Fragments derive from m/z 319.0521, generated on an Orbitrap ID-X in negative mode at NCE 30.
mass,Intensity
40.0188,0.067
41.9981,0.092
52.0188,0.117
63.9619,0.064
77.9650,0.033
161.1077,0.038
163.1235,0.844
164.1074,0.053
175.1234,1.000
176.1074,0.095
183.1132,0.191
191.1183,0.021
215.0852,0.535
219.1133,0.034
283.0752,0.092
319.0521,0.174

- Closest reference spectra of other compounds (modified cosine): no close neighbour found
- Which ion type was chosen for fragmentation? [M-H]-
- Monoisotopic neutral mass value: 320.0598
- Formula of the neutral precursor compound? C12H17ClN2O4S
- MS2 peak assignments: 283.0752 C12H15N2O4S-; 215.0852 C9H15N2O2S-; 176.1074 C11H14NO-; 52.0188 C3H2N-; 41.9981 CNO-
- Canonical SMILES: CCC1CCCN(C(=O)c2cc(S(N)(=O)=O)oc2Cl)C1
